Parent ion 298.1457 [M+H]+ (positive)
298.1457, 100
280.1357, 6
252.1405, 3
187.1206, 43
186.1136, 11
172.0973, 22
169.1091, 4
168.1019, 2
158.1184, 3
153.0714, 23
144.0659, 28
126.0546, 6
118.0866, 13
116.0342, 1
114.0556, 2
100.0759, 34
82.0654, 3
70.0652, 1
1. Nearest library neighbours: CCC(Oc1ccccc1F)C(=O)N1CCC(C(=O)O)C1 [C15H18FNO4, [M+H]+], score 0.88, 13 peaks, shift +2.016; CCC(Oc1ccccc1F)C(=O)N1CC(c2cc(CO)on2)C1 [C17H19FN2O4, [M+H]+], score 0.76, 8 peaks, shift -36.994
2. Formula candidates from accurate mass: C16H16FN5 (-1.9 ppm), C15H20FNO4 (+2.6 ppm), C12H25Cl2N3O (+3.2 ppm), C18H19NO3 (+6.5 ppm), C16H21F2NS (+7.2 ppm); 25 CHNOPSFCl formulas within 10 ppm
3. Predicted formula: C15H20FNO4
4. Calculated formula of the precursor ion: C15H21FNO4+
5. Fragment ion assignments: 187.1206 C9H17NO3+; 144.0659 C6H10NO3+; 100.0759 C5H10NO+
6. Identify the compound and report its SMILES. CCC(Oc1ccccc1F)C(=O)N1CCC(O)(CO)C1
7. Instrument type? Bruker timsTOF Pro 2
8. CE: 20 eV
9. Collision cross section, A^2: 165.7
